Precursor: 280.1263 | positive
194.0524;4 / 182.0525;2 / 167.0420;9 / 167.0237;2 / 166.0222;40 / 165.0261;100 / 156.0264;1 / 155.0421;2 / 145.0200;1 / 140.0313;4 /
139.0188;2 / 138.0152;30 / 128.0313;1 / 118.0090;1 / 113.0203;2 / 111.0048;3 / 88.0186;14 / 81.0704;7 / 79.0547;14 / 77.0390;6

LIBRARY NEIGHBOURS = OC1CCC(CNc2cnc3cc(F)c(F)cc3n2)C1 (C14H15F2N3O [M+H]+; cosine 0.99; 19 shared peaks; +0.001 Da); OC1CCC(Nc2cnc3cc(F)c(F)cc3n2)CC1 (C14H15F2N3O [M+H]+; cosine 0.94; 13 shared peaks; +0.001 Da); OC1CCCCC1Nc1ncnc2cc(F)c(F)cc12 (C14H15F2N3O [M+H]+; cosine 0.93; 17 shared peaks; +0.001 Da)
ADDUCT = [M+H]+
CANDIDATE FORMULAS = C16H19ClFN (+0.1 ppm), C14H15F2N3O (+2.5 ppm), C8H17F4N3O3 (-5.7 ppm), C10H22N3O2PS (+7.1 ppm), C9H15F6N3 (+7.2 ppm); 19 CHNOPSFCl formulas within 10 ppm
FORMULA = C14H15F2N3O
RDBE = 8
GROUPS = alcohol, benzene ring, aryl fluoride
NAME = 2-{[(6,7-difluoroquinoxalin-2-yl)amino]methyl}cyclopentan-1-ol
SMILES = OC1CCCC1CNc1cnc2cc(F)c(F)cc2n1
INSTRUMENT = Bruker timsTOF Pro 2
COLLISION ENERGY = 60 eV
CCS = 160.8
